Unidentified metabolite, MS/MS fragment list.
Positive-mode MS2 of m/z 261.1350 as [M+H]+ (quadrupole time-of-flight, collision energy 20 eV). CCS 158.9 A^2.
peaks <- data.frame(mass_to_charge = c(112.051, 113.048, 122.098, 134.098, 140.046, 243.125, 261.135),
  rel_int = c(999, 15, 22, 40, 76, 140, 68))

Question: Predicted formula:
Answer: C13H16N4O2
Question: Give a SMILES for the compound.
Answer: Cc1ccc(NC(=O)Cn2ncn(C)c2=O)c(C)c1
